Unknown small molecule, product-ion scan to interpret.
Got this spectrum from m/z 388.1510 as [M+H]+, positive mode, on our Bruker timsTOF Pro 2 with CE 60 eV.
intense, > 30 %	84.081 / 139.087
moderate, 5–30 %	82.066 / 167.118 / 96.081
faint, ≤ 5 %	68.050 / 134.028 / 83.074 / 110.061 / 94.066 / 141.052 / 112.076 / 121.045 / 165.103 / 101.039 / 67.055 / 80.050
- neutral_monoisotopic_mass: 387.1428
- Deduce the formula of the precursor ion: C17H24F2N3O3S+
- Identify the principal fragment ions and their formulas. 167.118 C9H15N2O+, 139.087 C7H11N2O+, 134.028 C4H8NO2S+, 96.081 C6H10N+, 84.081 C5H10N+, 83.074 C5H9N+, 82.066 C5H8N+, 68.050 C4H6N+
- Fragment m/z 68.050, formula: C4H6N+
- Diagnostic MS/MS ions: 84.081 = tetrahydropyridinium (piperidine type)
- What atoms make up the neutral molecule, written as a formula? C17H23F2N3O3S
- What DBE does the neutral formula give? 7
- Translate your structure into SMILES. O=C(NCCc1cc(F)ccc1F)N1CCCC(N2CCCS2(=O)=O)C1
